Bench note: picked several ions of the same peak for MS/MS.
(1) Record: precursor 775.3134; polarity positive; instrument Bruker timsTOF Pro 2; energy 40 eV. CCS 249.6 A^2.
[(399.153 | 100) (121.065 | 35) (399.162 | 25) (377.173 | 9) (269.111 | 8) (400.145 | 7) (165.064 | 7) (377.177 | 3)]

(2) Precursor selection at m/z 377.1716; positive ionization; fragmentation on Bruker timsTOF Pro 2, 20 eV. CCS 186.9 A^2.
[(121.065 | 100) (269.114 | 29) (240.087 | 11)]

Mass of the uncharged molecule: 376.1621 from 775.3134 as [2M+Na]+; 376.1643 from 377.1716 as [M+H]+.
Formula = C19H24N2O6
Fragments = from the [2M+Na]+ precursor, 399.153 C19H24N2NaO6+; 165.064 C6H10N2NaO2+; 121.065 C8H9O+
Smiles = COc1ccc(CN2CC(C(=O)N3CCOC(CC(=O)O)C3)CC2=O)cc1
Name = 2-(4-{1-[(4-methoxyphenyl)methyl]-5-oxopyrrolidine-3-carbonyl}morpholin-2-yl)acetic acid
